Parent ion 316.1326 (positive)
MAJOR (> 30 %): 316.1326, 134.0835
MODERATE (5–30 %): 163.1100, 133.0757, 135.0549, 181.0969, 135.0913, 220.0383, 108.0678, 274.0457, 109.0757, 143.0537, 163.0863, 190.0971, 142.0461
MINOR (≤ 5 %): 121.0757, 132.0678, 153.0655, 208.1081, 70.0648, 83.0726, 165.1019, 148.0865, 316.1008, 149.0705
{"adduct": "[M+H]+", "candidate_formulas": "C13H21N3O4S (+0.1 ppm), C10H22FN3O5S (-3.5 ppm), C10H19F2N3O6 (+3.6 ppm), C14H17N7S (-4.1 ppm); 20 CHNOPSFCl formulas within 5 ppm", "formula": "C13H21N3O4S", "fragments": "181.0969 C9H13N2O2+, 163.1100 C9H13N3+, 135.0913 C8H11N2+, 135.0549 C7H7N2O+, 134.0835 C8H10N2+, 133.0757 C8H9N2+, 109.0757 C6H9N2+, 108.0678 C6H8N2+", "groups": "carboxylic acid, sulfonamide, piperidine, imidazole", "smiles": "CCCS(=O)(=O)N1CCCC(c2nc(C(=O)O)c(C)[nH]2)C1", "name": "4-methyl-2-[1-(propane-1-sulfonyl)piperidin-3-yl]-1H-imidazole-5-carboxylic acid", "instrument": "Orbitrap ID-X", "collision_energy": "merged NCE 20/60"}
